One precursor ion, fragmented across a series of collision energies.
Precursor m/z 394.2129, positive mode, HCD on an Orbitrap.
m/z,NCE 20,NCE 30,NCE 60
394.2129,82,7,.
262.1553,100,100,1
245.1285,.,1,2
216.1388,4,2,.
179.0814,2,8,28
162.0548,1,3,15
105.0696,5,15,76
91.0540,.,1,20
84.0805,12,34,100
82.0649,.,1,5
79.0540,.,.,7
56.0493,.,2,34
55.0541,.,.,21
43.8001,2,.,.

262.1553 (C14H20N3O2+) dominates at low energy and 84.0805 (C5H10N+) at high energy.
adduct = [M+H]+
formula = C23H27N3O3
smiles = O=C(NC1CCN(C(=O)CCc2ccccc2)CC1)c1cc(C2CC2)[nH]c(=O)c1
